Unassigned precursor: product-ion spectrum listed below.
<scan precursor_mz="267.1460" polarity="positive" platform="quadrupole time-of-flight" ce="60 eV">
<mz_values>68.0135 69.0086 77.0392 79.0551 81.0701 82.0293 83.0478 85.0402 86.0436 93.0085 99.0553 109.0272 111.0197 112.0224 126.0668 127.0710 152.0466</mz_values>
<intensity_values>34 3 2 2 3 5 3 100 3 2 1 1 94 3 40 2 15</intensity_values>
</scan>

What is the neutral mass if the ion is [M+H]+? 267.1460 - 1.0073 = 266.1387 Da.
Only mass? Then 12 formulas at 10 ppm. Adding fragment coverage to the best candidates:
C9H19FN4O4 -1.2 ppm, 71%
C10H23N2O4P -3.1 ppm, 52%
C12H18N4O3 +3.1 ppm, 98%
C10H15FN8 -6.2 ppm, 63%
C7H19ClN8O +6.3 ppm, 70%
Chosen: C12H18N4O3. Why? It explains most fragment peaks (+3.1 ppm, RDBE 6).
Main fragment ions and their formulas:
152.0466 C6H6N3O2+, loss of C6H13NO
126.0668 C5H8N3O+, loss of C7H11NO2
82.0293 C4H4NO+, loss of C8H15N3O2
Fragmentation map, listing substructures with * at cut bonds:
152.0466 *C(=O)Nc1cc(OC)ncn1
126.0668 *Nc1cc(OC)ncn1
ID: COc1cc(NC(=O)NCC2(C)CCOC2)ncn1  FORMULA: C12H18N4O3
Closely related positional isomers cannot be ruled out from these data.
